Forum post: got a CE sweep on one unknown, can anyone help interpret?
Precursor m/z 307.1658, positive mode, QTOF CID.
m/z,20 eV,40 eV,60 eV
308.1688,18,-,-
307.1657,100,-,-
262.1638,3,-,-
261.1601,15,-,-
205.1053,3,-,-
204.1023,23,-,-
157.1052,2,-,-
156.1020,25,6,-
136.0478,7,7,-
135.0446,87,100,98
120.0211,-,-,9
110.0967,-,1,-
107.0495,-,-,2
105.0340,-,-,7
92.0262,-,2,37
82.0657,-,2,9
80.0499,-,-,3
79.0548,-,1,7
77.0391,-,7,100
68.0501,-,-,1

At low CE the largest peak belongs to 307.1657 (C16H23N2O4+); by high CE, 77.0391 (C6H5+) is largest.
Adduct: [M+H]+
Fragments: 261.1601 C15H21N2O2+; 204.1023 C12H14NO2+; 156.1020 C8H14NO2+; 135.0446 C8H7O2+; 92.0262 C6H4O+; 77.0391 C6H5+
Formula: C16H22N2O4
Smiles: CCN(CC(=O)O)C1CC(NC(=O)c2ccccc2OC)C1
Name: 2-{ethyl[3-(2-methoxybenzamido)cyclobutyl]amino}acetic acid
